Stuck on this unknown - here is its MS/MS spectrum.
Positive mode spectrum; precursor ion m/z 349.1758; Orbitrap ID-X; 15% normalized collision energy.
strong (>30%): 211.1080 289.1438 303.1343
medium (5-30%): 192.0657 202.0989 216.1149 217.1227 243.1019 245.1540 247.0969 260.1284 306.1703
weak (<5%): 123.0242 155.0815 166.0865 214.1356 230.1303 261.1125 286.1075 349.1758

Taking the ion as [M+H]+, the neutral mass is 349.1758 - 1.0073 = 348.1685 Da.
Note: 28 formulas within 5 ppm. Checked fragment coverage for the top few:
C18H24N2O5 0.0 ppm, 98%
C9H26FN6O5P -0.3 ppm, 87%
C16H26F2N2O2S +0.6 ppm, 80%
The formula C18H24N2O5 best accounts for the observed fragments, at 0.0 ppm and RDBE 8.
Main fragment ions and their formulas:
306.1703 C17H24NO4+, loss of isocyanic acid (CHNO)
303.1343 C16H19N2O4+, loss of ethanol (C2H6O)
289.1438 C17H21O4+, loss of CH4N2O
247.0969 C14H15O4+, loss of C4H10N2O
243.1019 C15H15O3+, loss of C3H10N2O2
217.1227 C14H17O2+, loss of C4H8N2O3
216.1149 C14H16O2+, loss of C4H9N2O3
211.1080 C10H15N2O3+, loss of C8H10O2
202.0989 C13H14O2+, loss of C5H11N2O3
Confirmed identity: ethyl 4-(2,3-dimethoxyphenyl)-2-oxo-6-propyl-1,2,3,4-tetrahydropyrimidine-5-carboxylate, C18H24N2O5, CCCC1=C(C(=O)OCC)C(c2cccc(OC)c2OC)NC(=O)N1
